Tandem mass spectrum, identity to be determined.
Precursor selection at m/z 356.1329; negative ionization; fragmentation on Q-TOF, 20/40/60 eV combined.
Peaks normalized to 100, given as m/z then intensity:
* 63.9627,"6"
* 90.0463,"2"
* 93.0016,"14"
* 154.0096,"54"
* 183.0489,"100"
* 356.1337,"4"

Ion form [M-H]-; neutral M computed as 356.1329 + 1.0073 = 357.1402.
Q: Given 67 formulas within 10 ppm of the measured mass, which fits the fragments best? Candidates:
C20H23NO3S +0.9 ppm, 100%
C10H21F2N7O3S +2.0 ppm, 100%
C14H24N5O2PS +3.8 ppm, 100%
C10H24FN7O2S2 -4.2 ppm, 100%
C13H20FN7O2S +5.2 ppm, 100%
Rather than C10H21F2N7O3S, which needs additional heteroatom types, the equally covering C20H23NO3S is selected (+0.9 ppm, RDBE 10).
Identify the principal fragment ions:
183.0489 C9H11O2S-, loss of C11H11NO
154.0096 C7H6O2S-, loss of C13H16NO
93.0016 C2H5O2S-, loss of C18H17NO
63.9627 O2S-, loss of C20H22NO
Cleavage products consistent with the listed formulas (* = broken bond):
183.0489 *Cc1cccc(S(=O)(=O)CC)c1
93.0016 *S(=O)(=O)CC
The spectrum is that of N-[(4-cyclopropylphenyl)methyl]-2-[3-(ethanesulfonyl)phenyl]acetamide, C20H23NO3S, SMILES CCS(=O)(=O)c1cccc(CC(=O)NCc2ccc(C3CC3)cc2)c1.
